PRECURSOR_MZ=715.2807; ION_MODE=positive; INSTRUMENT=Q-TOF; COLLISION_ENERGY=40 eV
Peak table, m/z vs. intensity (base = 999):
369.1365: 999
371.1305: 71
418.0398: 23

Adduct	[2M+Na]+
Formula	C17H22N4O2S
